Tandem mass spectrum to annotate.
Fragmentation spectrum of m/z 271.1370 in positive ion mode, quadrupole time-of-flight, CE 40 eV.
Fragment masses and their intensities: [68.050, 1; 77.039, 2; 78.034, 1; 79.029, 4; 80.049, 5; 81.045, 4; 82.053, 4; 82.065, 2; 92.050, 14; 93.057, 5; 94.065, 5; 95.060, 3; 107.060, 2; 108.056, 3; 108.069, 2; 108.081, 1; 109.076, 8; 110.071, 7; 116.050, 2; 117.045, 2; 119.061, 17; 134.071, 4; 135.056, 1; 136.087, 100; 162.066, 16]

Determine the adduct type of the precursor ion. [M+H]+. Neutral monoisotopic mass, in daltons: 270.1292. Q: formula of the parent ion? C12H17F2N4O+. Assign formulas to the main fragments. 162.066 C8H8N3O+; 136.087 C7H10N3+; 119.061 C7H7N2+; 81.045 C4H5N2+; 79.029 C4H3N2+. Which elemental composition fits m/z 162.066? C8H8N3O+. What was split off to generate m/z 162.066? C4H9F2N. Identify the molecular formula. C12H16F2N4O. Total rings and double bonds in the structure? 6. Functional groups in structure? urea. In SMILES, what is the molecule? CC(NC(=O)Nc1ccc(C2CC2)nn1)C(C)(F)F.
